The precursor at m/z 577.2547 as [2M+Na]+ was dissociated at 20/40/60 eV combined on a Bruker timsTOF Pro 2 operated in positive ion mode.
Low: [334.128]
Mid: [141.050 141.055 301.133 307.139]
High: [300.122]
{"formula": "C15H19NO4", "smiles": "COC(C)CC(=O)N1Cc2ccccc2CC1C(=O)O"}
